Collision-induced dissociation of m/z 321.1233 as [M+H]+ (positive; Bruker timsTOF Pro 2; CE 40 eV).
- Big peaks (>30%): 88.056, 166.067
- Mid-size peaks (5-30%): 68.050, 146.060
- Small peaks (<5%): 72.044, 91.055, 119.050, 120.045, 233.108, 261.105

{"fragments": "166.067 C9H9FNO+, 146.060 C9H8NO+, 88.056 C4H7FN+", "formula": "C14H16F4N2O2", "smiles": "O=C(NCCOc1ccccc1C(F)(F)F)C1CC(F)CN1"}
